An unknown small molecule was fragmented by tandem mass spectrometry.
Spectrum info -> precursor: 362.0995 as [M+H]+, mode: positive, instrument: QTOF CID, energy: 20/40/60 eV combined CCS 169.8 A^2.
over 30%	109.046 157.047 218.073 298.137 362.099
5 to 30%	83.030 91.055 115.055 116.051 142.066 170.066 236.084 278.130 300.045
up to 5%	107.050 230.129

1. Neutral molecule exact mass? 361.0908
2. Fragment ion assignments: 300.045 C11H11FN3O4S+, 157.047 C8H7F2O+
3. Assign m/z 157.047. C8H7F2O+
4. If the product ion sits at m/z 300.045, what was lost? C3H7F
5. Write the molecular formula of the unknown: C14H17F2N3O4S
6. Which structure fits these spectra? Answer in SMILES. C(O)c1nnc(S(=O)(=O)Cc2ccccc2OC(F)F)n1CCC
7. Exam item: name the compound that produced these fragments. (5-{[2-(difluoromethoxy)phenyl]methanesulfonyl}-4-propyl-4H-1,2,4-triazol-3-yl)methanol
